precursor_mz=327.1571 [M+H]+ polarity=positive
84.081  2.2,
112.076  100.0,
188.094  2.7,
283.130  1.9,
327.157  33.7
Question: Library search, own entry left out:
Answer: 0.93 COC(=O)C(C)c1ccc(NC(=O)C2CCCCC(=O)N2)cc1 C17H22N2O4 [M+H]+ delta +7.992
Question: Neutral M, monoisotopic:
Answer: 326.1491
Question: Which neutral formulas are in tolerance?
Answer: C14H27ClO6 (+0.6 ppm), C16H18N6O2 (+2.1 ppm), C8H19F5N6O2 (+2.6 ppm); 48 CHNOPSFCl formulas within 10 ppm
Question: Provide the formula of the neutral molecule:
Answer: C16H18N6O2
Question: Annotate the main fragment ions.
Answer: 112.076 C6H10NO+
Question: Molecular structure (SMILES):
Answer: Cc1cc(C)n2ncc(-c3noc(C4CCCC(=O)N4C)n3)c2n1
Question: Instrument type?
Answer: Bruker timsTOF Pro 2
Question: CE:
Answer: 20 eV
Question: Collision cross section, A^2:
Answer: 170.6
